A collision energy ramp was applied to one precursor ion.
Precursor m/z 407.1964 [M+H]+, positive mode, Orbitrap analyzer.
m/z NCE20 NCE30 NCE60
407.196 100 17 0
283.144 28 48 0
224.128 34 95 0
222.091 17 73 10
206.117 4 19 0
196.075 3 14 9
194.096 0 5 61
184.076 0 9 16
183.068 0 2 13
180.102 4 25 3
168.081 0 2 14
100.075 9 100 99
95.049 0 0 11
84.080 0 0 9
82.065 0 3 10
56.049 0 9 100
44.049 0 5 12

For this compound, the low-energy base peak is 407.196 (C24H27N2O4+) and the high-energy base peak is 56.049 (C3H6N+).
Major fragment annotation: 283.144 C17H19N2O2+; 224.128 C12H18NO3+; 222.091 C15H12NO+; 206.117 C12H16NO2+; 196.075 C13H10NO+; 194.096 C14H12N+; 184.076 C12H10NO+; 183.068 C12H9NO+
Formula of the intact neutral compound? C24H26N2O4
What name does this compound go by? carvedilol
Assigned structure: COc1ccccc1OCCNCC(O)COc1cccc2[nH]c3ccccc3c12
